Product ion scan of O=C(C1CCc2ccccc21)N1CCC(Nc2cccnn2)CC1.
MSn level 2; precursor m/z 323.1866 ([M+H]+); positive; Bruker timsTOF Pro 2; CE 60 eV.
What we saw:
mz 82.0658 intensity 3 "C5H8N+", mz 84.0811 intensity 6 "C5H10N+", mz 91.0547 intensity 19 "C7H7+", mz 96.0561 intensity 15 "C4H6N3+", mz 115.0549 intensity 42 "C9H7+",
mz 117.0704 intensity 100 "C9H9+"
CCS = 168.2
